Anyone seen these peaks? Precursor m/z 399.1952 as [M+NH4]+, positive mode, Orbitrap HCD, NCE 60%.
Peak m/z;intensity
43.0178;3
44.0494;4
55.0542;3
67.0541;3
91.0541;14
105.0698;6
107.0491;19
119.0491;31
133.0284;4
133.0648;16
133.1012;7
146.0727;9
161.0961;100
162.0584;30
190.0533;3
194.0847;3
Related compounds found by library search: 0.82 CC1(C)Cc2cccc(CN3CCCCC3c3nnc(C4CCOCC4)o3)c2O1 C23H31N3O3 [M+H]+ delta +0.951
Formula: C19H27NO5S
State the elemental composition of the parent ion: C19H31N2O5S+
Can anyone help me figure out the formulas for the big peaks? 162.0584 C6H12NO2S+, 161.0961 C11H13O+, 119.0491 C8H7O+
Which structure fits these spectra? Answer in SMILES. COCCN(C(=O)C1CC(C)(C)Oc2ccccc21)C1CCS(=O)(=O)C1
